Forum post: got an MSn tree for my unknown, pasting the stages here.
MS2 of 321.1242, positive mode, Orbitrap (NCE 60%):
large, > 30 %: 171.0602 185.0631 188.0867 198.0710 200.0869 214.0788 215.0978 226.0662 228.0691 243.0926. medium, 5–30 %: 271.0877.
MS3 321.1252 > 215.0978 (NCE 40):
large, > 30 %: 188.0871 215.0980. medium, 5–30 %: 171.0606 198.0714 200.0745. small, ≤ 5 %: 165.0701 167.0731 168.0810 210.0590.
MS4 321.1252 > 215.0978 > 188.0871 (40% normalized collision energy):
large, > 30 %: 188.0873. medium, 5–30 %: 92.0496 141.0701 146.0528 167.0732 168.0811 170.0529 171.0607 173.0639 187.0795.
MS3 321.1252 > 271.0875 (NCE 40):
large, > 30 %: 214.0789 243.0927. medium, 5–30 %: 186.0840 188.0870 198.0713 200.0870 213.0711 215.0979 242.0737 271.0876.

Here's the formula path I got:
C16H18FN2O4+ -(C3H6O4)-> C13H12FN2+ -(CHN)-> C12H11FN+
C16H18FN2O4+ -(CH6O2)-> C15H12FN2O2+
Ionization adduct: [M+H]+
Suggest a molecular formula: C16H17FN2O4
Class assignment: Benzene and substituted derivatives / Halobenzenes
Translate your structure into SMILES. COC(=O)C1C(c2cccc(F)c2)c2c([nH][nH]c2=O)CC1(C)O
